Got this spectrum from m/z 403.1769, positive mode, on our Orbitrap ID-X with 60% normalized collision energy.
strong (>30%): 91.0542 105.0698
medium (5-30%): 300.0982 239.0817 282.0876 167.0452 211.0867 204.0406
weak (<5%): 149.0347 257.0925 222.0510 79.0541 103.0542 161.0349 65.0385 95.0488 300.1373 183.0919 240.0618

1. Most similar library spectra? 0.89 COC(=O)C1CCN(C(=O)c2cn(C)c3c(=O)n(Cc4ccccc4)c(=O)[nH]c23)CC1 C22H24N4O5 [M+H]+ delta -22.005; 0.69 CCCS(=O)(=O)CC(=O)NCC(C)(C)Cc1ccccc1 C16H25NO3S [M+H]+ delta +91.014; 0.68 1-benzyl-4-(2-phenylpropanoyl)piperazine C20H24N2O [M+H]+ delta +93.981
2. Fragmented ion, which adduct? [M+H]+
3. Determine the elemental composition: C23H22N4O3
4. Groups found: amide; benzene ring; pyrimidine
5. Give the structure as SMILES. c12[nH]c(=O)n(Cc3ccccc3)c(=O)c1n(C)cc2C(=O)NC(C)c1ccccc1
